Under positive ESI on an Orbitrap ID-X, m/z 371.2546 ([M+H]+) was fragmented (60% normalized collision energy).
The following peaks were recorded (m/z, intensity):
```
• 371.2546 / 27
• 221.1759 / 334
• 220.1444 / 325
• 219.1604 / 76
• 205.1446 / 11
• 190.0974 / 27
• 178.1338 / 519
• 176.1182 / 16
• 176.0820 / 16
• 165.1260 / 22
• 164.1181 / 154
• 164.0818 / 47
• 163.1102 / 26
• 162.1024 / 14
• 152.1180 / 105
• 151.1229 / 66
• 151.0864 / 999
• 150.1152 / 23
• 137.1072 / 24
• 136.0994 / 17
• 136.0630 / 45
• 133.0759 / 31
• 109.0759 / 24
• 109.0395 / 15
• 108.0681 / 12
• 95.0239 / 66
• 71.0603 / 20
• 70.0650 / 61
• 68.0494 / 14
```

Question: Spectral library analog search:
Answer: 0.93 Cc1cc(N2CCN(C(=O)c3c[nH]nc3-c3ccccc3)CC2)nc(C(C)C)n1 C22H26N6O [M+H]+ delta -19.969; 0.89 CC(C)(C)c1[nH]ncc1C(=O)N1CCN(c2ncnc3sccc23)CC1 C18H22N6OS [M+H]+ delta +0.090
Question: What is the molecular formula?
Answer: C20H30N6O
Question: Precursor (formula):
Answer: C20H31N6O+
Question: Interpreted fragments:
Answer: 221.1759 C12H21N4+; 220.1444 C12H18N3O+; 219.1604 C12H19N4+; 178.1338 C10H16N3+; 164.1181 C9H14N3+; 152.1180 C8H14N3+; 151.0864 C8H11N2O+; 95.0239 C4H3N2O+
Question: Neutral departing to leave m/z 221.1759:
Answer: C8H10N2O
Question: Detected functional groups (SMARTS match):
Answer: amide; piperazine; pyrazole; pyrimidine
Question: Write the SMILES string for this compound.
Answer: Cc1cc(N2CCN(C(=O)c3cn[nH]c3C(C)(C)C)CC2)nc(C(C)C)n1
Question: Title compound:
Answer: 4-[4-(3-tert-butyl-1H-pyrazole-4-carbonyl)piperazin-1-yl]-6-methyl-2-(propan-2-yl)pyrimidine
